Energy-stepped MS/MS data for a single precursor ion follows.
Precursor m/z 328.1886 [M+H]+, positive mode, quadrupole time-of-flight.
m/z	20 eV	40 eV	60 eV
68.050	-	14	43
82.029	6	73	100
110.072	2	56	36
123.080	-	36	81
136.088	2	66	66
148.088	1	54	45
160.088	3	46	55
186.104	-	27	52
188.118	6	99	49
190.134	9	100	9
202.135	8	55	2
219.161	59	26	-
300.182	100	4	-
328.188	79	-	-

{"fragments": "219.161 C12H19N4+, 202.135 C12H16N3+, 190.134 C11H16N3+, 188.118 C11H14N3+, 186.104 C11H12N3+, 160.088 C9H10N3+, 148.088 C8H10N3+, 136.088 C7H10N3+", "formula": "C16H21N7O", "smiles": "Cn1nncc1C(=O)N1CC(c2nc(C3CC3)n[nH]2)C(C2CC2)C1"}
